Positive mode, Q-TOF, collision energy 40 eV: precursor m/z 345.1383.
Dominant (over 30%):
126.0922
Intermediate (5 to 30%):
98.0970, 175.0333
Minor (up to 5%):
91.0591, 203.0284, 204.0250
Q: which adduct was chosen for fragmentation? [M+H]+. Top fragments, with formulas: 175.0333 C9H7N2S+, 126.0922 C7H12NO+, 98.0970 C6H12N+. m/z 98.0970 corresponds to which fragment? C6H12N+. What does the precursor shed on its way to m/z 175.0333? C8H14N2O2. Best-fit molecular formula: C17H20N4O2S. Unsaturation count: 10. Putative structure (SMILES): O=C(Cc1csc(-c2ccccn2)n1)NC1CC1N1CCOCC1. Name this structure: rac-N-[(1R,2S)-2-(morpholin-4-yl)cyclopropyl]-2-[2-(pyridin-2-yl)-1,3-thiazol-4-yl]acetamide.
